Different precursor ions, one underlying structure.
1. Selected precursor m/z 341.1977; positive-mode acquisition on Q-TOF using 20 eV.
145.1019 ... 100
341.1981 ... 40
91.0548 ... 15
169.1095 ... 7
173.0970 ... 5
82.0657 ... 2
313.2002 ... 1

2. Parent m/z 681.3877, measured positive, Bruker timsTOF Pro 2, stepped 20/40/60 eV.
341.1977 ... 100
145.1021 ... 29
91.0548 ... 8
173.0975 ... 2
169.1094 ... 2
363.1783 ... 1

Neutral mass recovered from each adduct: 340.1904 from 341.1977 as [M+H]+, 340.1902 from 681.3877 as [2M+H]+.
formula: C19H24N4O2
fragments: from the [2M+H]+ precursor, 341.1977 C19H25N4O2+, 145.1021 C11H13+, 91.0548 C7H7+
smiles: O=C(N1CCC(O)(Cn2ccnn2)C1)C1(Cc2ccccc2)CCC1
